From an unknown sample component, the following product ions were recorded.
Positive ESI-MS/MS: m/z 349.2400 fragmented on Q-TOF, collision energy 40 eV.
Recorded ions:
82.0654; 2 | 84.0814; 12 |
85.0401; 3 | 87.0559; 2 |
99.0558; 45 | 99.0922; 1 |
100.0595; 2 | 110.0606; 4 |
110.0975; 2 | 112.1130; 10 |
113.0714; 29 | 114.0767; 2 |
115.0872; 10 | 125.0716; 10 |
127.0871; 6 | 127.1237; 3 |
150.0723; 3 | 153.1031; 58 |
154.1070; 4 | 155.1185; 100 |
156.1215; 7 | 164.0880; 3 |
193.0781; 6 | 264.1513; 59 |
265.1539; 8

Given [M+H]+, one obtains M = 349.2400 - 1.0073 = 348.2327 Da.
Note: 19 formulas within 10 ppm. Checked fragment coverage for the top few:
C19H29FN4O +0.5 ppm, 79%
C16H30F2N4O2 -2.8 ppm, 76%
C11H28N10O3 -5.3 ppm, 76%
C14H32N6O2S +5.7 ppm, 76%
C16H33FN4OS -9.2 ppm, 77%
The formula C19H29FN4O best accounts for the observed fragments, at +0.5 ppm and RDBE 7.
Peak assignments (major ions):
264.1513 C14H19FN3O+, loss of C5H11N
155.1185 C8H15N2O+, loss of C11H15FN2
153.1031 C8H13N2O+, loss of C11H17FN2
125.0716 C6H9N2O+, loss of C13H21FN2
115.0872 C5H11N2O+, loss of C14H19FN2
113.0714 C5H9N2O+, loss of C14H21FN2
112.1130 C7H14N+, loss of C12H16FN3O
99.0558 C4H7N2O+, loss of C15H23FN2
84.0814 C5H10N+, loss of C14H20FN3O; tetrahydropyridinium (piperidine type)
Substructures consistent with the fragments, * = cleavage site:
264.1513 *CCNC(=O)N1CCC(Nc2ccccc2F)CC1
155.1185 *C(=O)NCCN(CC)C1CC1
153.1031 *C(=O)NCCN(CC)C1CC1
115.0872 *C(=O)NCCN(*)CC
All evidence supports C19H29FN4O with the connectivity CCN(CCNC(=O)N1CCC(Nc2ccccc2F)CC1)C1CC1.
